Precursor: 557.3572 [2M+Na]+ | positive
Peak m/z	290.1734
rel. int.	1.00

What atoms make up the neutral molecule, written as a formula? C15H25NO3
Which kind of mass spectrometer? Bruker timsTOF Pro 2
Collision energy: 60 eV
Collision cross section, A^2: 245.2
